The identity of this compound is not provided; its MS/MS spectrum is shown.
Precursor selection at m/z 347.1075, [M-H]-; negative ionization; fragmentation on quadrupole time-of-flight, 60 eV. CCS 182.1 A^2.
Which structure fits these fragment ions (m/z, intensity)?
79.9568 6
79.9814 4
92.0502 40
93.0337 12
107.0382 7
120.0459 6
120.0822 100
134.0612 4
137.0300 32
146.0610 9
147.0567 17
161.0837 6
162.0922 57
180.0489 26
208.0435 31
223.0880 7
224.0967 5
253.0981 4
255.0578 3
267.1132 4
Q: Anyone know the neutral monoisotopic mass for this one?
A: 348.1144
Q: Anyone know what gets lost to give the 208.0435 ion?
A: C7H9NO2
Q: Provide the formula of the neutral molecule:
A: C17H20N2O4S
Q: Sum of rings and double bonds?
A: 9
Q: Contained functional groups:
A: amide, methoxy, aniline nitrogen, sulfonamide, benzene ring
Q: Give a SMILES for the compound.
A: COc1ccccc1NS(=O)(=O)c1c(C)cc(NC(C)=O)cc1C
Q: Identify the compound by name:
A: N-{4-[(2-methoxyphenyl)sulfamoyl]-3,5-dimethylphenyl}acetamide
